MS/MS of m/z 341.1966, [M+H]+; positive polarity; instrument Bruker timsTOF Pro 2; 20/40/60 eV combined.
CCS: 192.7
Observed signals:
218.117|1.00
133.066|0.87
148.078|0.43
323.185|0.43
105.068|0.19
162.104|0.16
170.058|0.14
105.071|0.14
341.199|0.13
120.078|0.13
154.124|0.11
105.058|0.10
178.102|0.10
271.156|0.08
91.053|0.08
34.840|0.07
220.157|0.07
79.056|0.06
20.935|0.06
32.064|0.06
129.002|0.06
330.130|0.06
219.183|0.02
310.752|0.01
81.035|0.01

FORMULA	C19H24N4O2
SMILES	CC(C)C(=O)N(C)Cc1ccc(C(=O)N2CCc3[nH]ncc3C2)cc1
